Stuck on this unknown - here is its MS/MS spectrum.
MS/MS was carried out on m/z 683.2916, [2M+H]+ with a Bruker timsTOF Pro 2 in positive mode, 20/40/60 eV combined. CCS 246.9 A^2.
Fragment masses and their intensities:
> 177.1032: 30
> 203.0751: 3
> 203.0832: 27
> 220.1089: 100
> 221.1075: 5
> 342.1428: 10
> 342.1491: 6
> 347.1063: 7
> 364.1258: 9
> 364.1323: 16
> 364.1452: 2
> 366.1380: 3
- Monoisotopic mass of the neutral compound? 341.1409
- Write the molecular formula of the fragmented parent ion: C30H47N6O8S2+
- Major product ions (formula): 220.1089 C11H14N3O2+, 203.0832 C11H11N2O2+, 177.1032 C10H13N2O+
- Looking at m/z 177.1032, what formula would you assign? C10H13N2O+
- Give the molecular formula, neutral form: C15H23N3O4S
- How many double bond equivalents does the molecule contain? 6
- Which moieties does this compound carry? amide, aniline nitrogen, urea, benzene ring
- SMILES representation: O=C(NC(N)=O)C(C)Nc1ccc(CS(=O)(=O)C(C)(C)C)cc1
